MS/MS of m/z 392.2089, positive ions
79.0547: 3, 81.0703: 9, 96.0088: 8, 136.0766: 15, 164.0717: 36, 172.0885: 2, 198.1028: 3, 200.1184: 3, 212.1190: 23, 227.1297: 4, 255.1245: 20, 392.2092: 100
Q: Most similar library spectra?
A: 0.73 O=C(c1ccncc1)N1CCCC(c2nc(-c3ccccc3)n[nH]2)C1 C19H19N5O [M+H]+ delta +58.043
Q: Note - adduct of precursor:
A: [M+H]+
Q: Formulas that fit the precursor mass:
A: C15H30F4N3O2P (+1.1 ppm), C11H28ClF2N9O2 (-1.6 ppm), C22H25N5O2 (+2.0 ppm), C14H32F3N5S2 (-8.9 ppm); 64 CHNOPSFCl formulas within 10 ppm
Q: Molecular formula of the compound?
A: C22H25N5O2
Q: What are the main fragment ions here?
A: 255.1245 C14H15N4O+, 212.1190 C13H14N3+, 164.0717 C9H10NO2+, 136.0766 C8H10NO+, 96.0088 C4H2NO2+
Q: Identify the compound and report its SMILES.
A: N1(C(=O)c2coc(C3CCCC3)n2)CCCC(c2n[nH]c(-c3ccccc3)n2)C1
Q: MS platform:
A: Bruker timsTOF Pro 2
Q: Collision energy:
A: stepped 20/40/60 eV
Q: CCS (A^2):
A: 199.4
